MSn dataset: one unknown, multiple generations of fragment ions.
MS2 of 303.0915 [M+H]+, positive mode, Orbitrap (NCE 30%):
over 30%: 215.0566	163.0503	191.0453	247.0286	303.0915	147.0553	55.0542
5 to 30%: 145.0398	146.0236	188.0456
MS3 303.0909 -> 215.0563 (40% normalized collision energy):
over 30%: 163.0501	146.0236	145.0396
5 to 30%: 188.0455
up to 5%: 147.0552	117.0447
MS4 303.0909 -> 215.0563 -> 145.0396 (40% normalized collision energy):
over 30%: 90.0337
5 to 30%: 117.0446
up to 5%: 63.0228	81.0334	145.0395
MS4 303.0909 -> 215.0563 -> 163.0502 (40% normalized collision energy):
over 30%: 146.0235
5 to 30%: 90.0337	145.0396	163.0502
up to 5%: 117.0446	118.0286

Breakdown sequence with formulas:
C14H15N4O2S+ -(C4H8S)-> C10H7N4O2+ -(C2N2)-> C8H7N2O2+
1. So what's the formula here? C14H14N4O2S
2. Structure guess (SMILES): CCCCSc1nc(=O)c2nc3ccccc3c(=O)n2[nH]1
